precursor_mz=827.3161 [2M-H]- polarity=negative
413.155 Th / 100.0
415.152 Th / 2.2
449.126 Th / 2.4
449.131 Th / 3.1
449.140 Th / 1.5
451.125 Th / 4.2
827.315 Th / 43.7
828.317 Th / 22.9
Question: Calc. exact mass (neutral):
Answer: 414.1613
Question: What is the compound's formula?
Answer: C22H26N2O4S
Question: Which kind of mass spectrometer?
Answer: Bruker timsTOF Pro 2
Question: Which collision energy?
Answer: 20 eV
Question: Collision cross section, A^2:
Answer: 272.4
